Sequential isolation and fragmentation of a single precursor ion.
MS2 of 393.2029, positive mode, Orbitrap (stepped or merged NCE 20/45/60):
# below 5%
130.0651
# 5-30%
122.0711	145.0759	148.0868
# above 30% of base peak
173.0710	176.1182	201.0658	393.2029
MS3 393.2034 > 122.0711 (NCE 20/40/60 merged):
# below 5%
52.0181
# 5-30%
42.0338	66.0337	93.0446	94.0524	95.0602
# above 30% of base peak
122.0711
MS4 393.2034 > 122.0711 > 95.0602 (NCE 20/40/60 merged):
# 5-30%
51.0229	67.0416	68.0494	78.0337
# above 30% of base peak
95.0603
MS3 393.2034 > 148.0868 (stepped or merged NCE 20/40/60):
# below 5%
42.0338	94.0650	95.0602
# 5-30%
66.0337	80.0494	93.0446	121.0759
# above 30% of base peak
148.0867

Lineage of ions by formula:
C21H25N6O2+ -(C15H17N3O2)-> C6H8N3+ -(CHN)-> C5H7N2+
C21H25N6O2+ -(C13H15N3O2)-> C8H10N3+
1. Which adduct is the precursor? [M+H]+
2. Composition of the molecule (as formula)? C21H24N6O2
3. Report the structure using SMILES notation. Cc1ccc(N2CCCC(NC(=O)c3ccc(-n4c(C)c[nH]c4=O)cc3)C2)nn1
